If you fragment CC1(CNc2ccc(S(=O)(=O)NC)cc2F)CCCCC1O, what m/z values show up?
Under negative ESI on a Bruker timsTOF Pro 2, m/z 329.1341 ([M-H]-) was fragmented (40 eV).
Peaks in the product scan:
110.041 100 C6H5FN-
111.081 20 C7H11O-
149.072 35
172.996 28 C6H4FNO2S-
203.031 18
213.034 80
215.132 18
216.124 24
Ion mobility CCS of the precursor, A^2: 196.2
